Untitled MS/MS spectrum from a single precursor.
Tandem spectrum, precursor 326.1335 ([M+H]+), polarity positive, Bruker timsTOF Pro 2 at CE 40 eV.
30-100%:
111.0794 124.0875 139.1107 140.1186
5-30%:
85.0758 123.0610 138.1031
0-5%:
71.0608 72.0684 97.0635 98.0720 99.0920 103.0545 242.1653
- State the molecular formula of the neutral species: C15H20FN3O2S
- In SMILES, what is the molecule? CC(C)c1nnc(CS(=O)(=O)C(C)c2ccc(F)cc2)n1C
